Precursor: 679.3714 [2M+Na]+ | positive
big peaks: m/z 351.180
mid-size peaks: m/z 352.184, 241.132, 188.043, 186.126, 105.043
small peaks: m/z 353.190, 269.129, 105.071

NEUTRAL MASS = 328.1899
FORMULA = C18H24N4O2
RDBE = 9
GROUPS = urea, benzene ring
SMILES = CCCN(Cc1ccc(C)cc1)C(=O)NCc1nc(C2CC2)no1
INSTRUMENT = Bruker timsTOF Pro 2
COLLISION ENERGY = 60 eV
CCS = 259.7
